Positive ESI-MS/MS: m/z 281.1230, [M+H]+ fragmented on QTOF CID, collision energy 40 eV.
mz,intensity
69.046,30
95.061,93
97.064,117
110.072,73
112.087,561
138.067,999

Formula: C10H15F3N4O2
Smiles: Cc1cc(NC(=O)NCCC(O)C(F)(F)F)n(C)n1
